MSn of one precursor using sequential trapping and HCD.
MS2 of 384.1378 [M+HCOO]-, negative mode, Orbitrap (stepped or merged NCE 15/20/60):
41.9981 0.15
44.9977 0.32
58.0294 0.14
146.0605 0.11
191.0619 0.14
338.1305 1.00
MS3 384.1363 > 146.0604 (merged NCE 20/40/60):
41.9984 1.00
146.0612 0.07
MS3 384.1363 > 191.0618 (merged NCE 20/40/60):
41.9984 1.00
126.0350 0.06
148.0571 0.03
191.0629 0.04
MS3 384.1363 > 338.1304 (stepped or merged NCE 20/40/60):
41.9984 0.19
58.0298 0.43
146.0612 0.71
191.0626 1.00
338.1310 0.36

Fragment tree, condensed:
C20H19FN3O4- -(C11H11FN2O3)-> C9H8NO-
C20H19FN3O4- -(CH2O2)-> C19H17FN3O2-
{"formula": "C19H18FN3O2", "smiles": "Cn1cc(C(=O)NC(CC(N)=O)c2ccccc2)c2cc(F)ccc21"}
